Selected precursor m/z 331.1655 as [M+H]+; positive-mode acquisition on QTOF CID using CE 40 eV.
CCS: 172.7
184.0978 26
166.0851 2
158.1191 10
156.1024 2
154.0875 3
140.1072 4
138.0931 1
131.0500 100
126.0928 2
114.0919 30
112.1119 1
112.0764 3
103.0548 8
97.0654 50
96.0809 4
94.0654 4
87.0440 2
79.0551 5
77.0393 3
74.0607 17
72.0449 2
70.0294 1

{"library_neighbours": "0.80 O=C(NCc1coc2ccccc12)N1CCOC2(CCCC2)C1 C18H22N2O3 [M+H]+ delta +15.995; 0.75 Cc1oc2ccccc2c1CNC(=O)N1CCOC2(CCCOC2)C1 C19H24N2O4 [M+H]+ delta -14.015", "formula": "C18H22N2O4", "smiles": "C1CCC2(CO1)CN(C(=O)NCc1coc3ccccc13)CCO2"}
